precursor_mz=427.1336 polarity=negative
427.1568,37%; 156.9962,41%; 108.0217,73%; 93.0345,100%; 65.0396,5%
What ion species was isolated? [M+Cl]-. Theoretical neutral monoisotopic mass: 392.1637. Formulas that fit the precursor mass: C25H20N4O (+1.2 ppm), C14H22F6N4O2 (-1.3 ppm), C12H31Cl2N6O2P (+4.8 ppm); 60 CHNOPSFCl formulas within 5 ppm. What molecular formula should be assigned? C25H20N4O. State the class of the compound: Quinolines and derivatives / Quinoline carboxamides. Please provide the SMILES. O=C(NCCc1c[nH]c2ccccc12)c1cc(-c2cccnc2)nc2ccccc12. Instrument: Orbitrap ID-X, MSn scans merged into one pseudo-MS2. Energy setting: merged NCE 20/30/40/60.
